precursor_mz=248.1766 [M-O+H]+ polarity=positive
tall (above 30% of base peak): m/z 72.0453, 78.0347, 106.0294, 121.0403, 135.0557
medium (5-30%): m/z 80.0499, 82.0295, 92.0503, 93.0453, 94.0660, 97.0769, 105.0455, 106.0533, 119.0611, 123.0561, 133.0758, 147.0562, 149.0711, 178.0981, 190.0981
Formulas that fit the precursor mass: C12H26NO3P (-3.0 ppm), C14H21N3O2 (+3.3 ppm), C9H22ClN7 (+6.5 ppm); 8 CHNOPSFCl formulas within 10 ppm
What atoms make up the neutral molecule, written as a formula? C14H21N3O2
Label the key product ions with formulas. 135.0557 C7H7N2O+; 121.0403 C6H5N2O+; 106.0294 C6H4NO+; 78.0347 C5H4N+; 72.0453 C3H6NO+
Translate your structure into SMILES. Cc1ccc(O)c(CN2CCN3CCOCC3C2)n1
MS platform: Bruker timsTOF Pro 2
Energy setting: 60 eV
CCS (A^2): 163.5
